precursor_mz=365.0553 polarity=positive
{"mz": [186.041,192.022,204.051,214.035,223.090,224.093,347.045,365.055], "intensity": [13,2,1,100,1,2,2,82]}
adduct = [M+H]+
formula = C15H16N4OS3
precursor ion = C15H17N4OS3+
fragments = 214.035 C9H12NOS2+; 186.041 C8H12NS2+
smiles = s1cc(C(C)(C)C)nc1SCC(=O)Nc1cccc2nsnc12
instrument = Orbitrap ID-X
collision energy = NCE 20%
